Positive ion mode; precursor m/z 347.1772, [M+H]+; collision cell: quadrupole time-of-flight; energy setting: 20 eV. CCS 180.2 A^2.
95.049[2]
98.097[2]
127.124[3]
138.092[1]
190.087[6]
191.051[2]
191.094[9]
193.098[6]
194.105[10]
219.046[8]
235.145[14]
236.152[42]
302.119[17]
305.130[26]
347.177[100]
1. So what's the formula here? C19H23FN2O3
2. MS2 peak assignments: 305.130 C16H18FN2O3+, 302.119 C17H17FNO3+, 236.152 C13H20N2O2+, 235.145 C13H19N2O2+, 194.105 C10H14N2O2+
3. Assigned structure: CC1CN(C(=O)c2ccc(COc3ccccc3F)o2)CC1N(C)C
4. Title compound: 1-{5-[(2-fluorophenoxy)methyl]furan-2-carbonyl}-N,N,4-trimethylpyrrolidin-3-amine
